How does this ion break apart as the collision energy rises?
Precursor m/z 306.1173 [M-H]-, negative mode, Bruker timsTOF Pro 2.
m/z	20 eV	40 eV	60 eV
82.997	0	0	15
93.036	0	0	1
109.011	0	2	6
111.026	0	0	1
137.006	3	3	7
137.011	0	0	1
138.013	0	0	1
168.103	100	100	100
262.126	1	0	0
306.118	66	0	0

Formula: C16H21NO3S
Smiles: C(CC(=O)N1C(C(=O)O)CC2CCCCC21)c1ccsc1
